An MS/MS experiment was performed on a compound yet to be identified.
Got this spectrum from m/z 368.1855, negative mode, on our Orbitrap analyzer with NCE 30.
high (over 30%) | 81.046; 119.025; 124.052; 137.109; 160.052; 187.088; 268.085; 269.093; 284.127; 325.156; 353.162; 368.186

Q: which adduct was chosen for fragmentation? [M-H]-
Write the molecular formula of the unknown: C18H23N7O2
Molecular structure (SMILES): COc1ccc(NC(=O)c2cnn(C(C)(C)C)c2C)cc1-n1nnnc1C
